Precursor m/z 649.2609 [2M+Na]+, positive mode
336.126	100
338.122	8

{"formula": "C16H19N5S", "precursor_ion": "C32H38N10NaS2+", "instrument": "Bruker timsTOF Pro 2", "collision_energy": "40 eV", "ccs": "246.5"}
